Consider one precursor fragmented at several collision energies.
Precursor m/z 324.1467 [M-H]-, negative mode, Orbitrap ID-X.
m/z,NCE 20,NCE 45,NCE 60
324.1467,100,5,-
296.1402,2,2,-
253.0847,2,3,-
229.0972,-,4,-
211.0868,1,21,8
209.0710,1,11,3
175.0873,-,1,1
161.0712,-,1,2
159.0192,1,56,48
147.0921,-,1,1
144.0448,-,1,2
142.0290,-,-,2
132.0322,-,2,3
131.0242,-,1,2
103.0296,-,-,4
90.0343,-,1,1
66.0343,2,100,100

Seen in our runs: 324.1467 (C17H18N5O2-) tops the low-energy scan, 66.0343 (C4H4N-) tops the high-energy scan.
- Which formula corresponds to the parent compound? C17H19N5O2
- Assigned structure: CC(C)n1nnc2ccc(NC(=O)CCn3cccc3)cc2c1=O
